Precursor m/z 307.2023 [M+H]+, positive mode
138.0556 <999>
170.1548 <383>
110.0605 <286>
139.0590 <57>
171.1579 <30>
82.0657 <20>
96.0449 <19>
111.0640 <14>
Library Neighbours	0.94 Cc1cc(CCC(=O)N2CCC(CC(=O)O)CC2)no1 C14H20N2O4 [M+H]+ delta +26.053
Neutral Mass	306.1943
Formula	C17H26N2O3
Rdbe	6
Smiles	Cc1cc(CCC(=O)N2CCC3(CCC(O)CC3)CC2)no1
Instrument	Bruker timsTOF Pro 2
Collision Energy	40 eV
Ccs	177.1
